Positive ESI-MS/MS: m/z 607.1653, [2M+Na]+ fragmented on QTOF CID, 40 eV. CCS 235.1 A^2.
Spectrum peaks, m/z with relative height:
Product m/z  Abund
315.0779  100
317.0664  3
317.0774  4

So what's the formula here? C14H16N2O3S. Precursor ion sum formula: C28H32N4NaO6S2+.
